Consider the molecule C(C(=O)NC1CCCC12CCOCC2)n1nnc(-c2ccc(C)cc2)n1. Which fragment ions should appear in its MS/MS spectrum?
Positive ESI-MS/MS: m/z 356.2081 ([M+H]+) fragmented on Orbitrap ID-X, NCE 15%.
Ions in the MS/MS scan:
s [above 30% of base peak]: [190.097]
m [5-30%]: [95.085 [C7H11+] 139.112 [C9H15O+] 163.087 328.202]
w [below 5%]: [121.101 [C9H13+] 162.103 356.206]
